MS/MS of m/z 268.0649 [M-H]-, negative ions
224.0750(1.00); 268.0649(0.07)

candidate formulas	C12H15NO4S (0.0 ppm), C11H13FN3O2P (-2.8 ppm), C13H8FN5O (+3.3 ppm); 11 CHNOPSFCl formulas within 5 ppm
formula	C12H15NO4S
neutral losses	CO2 (carbon dioxide) to 224.0750
smiles	O=C(O)c1ccc(C(=O)NCC2CCCOC2)s1
instrument	Orbitrap ID-X
collision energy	NCE 15
